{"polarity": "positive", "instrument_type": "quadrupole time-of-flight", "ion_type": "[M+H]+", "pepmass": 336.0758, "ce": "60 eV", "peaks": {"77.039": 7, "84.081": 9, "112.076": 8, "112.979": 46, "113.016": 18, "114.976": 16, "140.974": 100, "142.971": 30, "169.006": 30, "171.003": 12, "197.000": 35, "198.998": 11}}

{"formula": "C15H14ClN3O4", "smiles": "O=C(c1cc(Cl)c2c(c1)OCCO2)N1CCCC1c1ncon1"}
